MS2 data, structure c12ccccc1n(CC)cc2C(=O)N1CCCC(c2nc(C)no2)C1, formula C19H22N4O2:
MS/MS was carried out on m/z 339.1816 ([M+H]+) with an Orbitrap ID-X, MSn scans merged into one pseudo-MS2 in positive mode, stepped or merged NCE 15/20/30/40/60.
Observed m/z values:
{"mz_array": [63.023, 89.038, 116.049, 129.057, 144.044, 144.081, 157.052, 172.076],
 "intensity_array": [8, 21, 36, 5, 39, 6, 4, 100],
 "label": ["C5H3+", "", "C8H6N+", "C9H7N+", "C9H6NO+", "C10H10N+", "C10H7NO+", "C11H10NO+"]}
